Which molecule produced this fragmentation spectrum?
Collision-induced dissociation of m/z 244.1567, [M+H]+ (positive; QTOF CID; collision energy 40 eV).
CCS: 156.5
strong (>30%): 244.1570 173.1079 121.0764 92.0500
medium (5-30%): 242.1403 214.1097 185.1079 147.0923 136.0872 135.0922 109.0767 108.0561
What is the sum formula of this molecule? C13H17N5
Connectivity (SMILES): Cc1cccc(N2CCC(c3nnc[nH]3)CC2)n1
